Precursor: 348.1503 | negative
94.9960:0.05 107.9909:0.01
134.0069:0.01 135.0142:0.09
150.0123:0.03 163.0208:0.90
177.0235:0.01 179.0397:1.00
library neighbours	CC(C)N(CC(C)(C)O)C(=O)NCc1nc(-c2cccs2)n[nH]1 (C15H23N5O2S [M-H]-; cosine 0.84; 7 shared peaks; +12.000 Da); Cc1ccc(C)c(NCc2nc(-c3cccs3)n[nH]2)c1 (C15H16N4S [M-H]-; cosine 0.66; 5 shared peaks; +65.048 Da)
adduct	[M-H]-
candidate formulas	C16H23N5O2S (+0.9 ppm), C13H21F6N3O (-3.7 ppm), C13H27N5O2S2 (-8.7 ppm), C11H21F2N9S (-9.4 ppm); 51 CHNOPSFCl formulas within 10 ppm
formula	C16H23N5O2S
smiles	c1(CNC(=O)NC(CO)C2CCCCC2)nc(-c2cccs2)n[nH]1
name	1-(1-cyclohexyl-2-hydroxyethyl)-3-{[3-(thiophen-2-yl)-1H-1,2,4-triazol-5-yl]methyl}urea
instrument	Bruker timsTOF Pro 2
collision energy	60 eV
ccs	186.1
